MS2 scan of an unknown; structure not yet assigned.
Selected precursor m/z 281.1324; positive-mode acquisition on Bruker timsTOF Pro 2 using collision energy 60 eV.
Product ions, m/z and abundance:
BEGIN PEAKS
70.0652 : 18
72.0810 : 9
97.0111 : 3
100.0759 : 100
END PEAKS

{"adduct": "[M+H]+", "formula": "C14H20N2O2S", "smiles": "s1cccc1C1CCCN1C(=O)CN1CCOCC1"}
